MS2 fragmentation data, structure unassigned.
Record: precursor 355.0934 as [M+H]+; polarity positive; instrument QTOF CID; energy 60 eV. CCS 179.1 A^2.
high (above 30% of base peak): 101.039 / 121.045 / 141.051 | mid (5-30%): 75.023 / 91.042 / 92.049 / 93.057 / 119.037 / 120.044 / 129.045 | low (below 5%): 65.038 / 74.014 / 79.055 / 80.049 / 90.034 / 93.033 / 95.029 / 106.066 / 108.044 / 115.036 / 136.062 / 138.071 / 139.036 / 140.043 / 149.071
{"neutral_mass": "354.0850", "fragments": "141.051 C8H7F2+; 129.045 C8H5N2+; 121.045 C8H6F+; 120.044 C7H6NO+; 101.039 C8H5+; 92.049 C6H6N+; 91.042 C6H5N+; 75.023 C6H3+", "formula": "C16H16F2N2O3S", "smiles": "CS(=O)(=O)Nc1cccc(C(=O)NCCc2c(F)cccc2F)c1"}
